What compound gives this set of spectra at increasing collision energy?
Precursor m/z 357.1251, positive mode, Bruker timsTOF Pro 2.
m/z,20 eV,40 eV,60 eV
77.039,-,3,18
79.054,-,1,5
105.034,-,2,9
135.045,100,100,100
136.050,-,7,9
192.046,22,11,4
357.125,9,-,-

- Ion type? [M+H]+
- Which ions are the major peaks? 192.046 C10H7FNO2+
- Deduce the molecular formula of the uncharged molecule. C19H17FN2O4
- Proposed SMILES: CN(Cc1ccc2c(c1)OCO2)C(=O)c1cc2c(cc1F)NC(=O)CC2
